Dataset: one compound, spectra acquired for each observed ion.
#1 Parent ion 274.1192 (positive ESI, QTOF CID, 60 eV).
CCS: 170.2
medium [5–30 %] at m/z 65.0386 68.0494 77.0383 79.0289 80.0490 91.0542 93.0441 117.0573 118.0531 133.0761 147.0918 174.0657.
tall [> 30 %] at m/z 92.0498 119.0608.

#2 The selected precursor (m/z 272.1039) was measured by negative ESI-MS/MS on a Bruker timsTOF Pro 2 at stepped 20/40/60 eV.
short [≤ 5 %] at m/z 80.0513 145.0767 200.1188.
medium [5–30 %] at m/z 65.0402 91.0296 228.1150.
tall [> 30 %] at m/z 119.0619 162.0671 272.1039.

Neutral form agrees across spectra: 273.1119 from 274.1192 as [M+H]+, 273.1112 from 272.1039 as [M-H]-.
Chemical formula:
C14H15N3O3
MS2 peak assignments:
from the [M-H]- precursor, 228.1150 C13H14N3O-, 162.0671 C8H8N3O-, 119.0619 C7H7N2-, 91.0296 C5H3N2-, 65.0402 C5H5-
Annotated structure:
O=C(NC1CC2(C(=O)O)CC12)c1ccnc(C2CC2)n1
